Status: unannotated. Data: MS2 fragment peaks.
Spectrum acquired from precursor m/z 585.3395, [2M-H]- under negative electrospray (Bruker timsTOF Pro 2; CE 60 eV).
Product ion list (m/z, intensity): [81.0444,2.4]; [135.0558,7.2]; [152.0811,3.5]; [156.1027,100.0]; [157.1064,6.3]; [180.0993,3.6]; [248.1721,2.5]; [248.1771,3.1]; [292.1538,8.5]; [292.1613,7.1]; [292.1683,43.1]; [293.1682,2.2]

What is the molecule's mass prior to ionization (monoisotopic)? 293.1739
What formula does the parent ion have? C30H45N6O6-
Annotated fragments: 292.1683 C15H22N3O3-; 248.1771 C14H22N3O-; 156.1027 C8H14NO2-; 152.0811 C7H10N3O-; 135.0558 C7H7N2O-
Calculated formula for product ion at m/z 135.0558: C7H7N2O-
Chemical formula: C15H23N3O3
How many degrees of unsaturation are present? 6
Detected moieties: carboxylic acid; amide; piperidine; pyrazole
SMILES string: C1CC(CCC(=O)O)CN(C(=O)CCc2ccnn2C)C1
